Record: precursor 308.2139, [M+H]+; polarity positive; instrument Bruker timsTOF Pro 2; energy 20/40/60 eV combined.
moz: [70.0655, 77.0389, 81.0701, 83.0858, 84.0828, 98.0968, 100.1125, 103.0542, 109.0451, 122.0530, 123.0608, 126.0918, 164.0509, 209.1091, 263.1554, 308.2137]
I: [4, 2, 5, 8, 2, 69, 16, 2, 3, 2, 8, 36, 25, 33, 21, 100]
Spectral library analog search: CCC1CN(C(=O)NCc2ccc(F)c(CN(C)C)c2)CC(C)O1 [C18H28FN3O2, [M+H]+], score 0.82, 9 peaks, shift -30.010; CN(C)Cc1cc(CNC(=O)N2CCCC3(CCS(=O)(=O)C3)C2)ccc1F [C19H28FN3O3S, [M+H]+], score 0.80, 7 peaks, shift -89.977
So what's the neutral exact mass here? 307.2060
Identify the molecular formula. C17H26FN3O
Which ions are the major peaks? 263.1554 C15H20FN2O+, 209.1091 C11H14FN2O+, 164.0509 C9H7FNO+, 126.0918 C7H12NO+, 123.0608 C8H8F+, 100.1125 C6H14N+, 98.0968 C6H12N+, 83.0858 C6H11+
Functional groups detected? tertiary amine; urea; benzene ring; piperidine; aryl fluoride
Elucidated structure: CC1CCCCN1C(=O)NCc1ccc(F)c(CN(C)C)c1
